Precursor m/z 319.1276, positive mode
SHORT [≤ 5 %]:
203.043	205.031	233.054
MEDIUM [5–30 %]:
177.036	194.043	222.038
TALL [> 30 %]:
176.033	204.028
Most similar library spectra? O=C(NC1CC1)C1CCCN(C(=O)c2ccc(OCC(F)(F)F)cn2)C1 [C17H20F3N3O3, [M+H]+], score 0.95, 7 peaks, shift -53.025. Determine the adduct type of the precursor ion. [M+H]+. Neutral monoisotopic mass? 318.1191. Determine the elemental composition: C14H17F3N2O3. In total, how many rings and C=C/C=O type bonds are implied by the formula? 6. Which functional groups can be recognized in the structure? amide, pyridine, trifluoromethyl. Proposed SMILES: CCC1(CNC(=O)c2ccc(OCC(F)(F)F)cn2)COC1. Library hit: N-[(3-ethyloxetan-3-yl)methyl]-5-(2,2,2-trifluoroethoxy)pyridine-2-carboxamide. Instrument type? Bruker timsTOF Pro 2. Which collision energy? 40 eV.
